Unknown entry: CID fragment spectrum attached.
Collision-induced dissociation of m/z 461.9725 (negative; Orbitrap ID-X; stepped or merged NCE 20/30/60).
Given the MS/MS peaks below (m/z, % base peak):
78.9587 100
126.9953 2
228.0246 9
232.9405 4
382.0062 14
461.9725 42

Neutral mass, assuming [M-H]-: 461.9725 + 1.0073 = 462.9798 Da.
Formula: C15H9ClF6NO5P, -2.9 ppm, RDBE 9 (one of 165 candidates at 5 ppm).
Taking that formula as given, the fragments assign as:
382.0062 C14H7F6NO3P-, loss of CHClO2
228.0246 C8H4F6N-, loss of C7H4ClO5P
78.9587 O3P-, loss of C15H8ClF6NO2; metaphosphate
ID: FC(F)(F)c1cc(NC(=O)c2cc(Cl)ccc2OP(=O)(O)O)cc(C(F)(F)F)c1  FORMULA: C15H9ClF6NO5P
